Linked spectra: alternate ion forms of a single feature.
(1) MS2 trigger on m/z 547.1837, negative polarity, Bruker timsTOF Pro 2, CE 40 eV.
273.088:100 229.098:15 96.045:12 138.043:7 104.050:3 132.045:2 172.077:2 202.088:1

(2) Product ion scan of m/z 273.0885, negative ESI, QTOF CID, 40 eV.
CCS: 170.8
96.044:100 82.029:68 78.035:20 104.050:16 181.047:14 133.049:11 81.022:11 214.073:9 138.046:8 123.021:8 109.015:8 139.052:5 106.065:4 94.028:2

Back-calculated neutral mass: 274.0955 from 547.1837 as [2M-H]-; 274.0958 from 273.0885 as [M-H]-.
- Anyone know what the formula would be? C14H14N2O4
- Which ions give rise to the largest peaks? from the [2M-H]- precursor, 273.088 C14H13N2O4-; 229.098 C13H13N2O2-; 138.043 C6H6N2O2-; 104.050 C7H6N-; 96.045 C5H6NO-
- Translate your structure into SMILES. Cc1noc(C)c1C(=O)NCc1cccc(C(=O)O)c1
- Name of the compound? 3-{[(3,5-dimethyl-1,2-oxazol-4-yl)formamido]methyl}benzoic acid
